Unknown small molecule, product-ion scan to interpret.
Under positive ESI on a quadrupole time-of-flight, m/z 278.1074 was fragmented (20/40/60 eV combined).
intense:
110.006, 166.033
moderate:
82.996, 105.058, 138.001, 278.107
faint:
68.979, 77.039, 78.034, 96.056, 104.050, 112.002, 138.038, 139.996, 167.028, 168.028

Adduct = [M+H]+
Formula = C12H15N5OS
Smiles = CCSc1ccc(C(=O)NCCc2nnc[nH]2)cn1
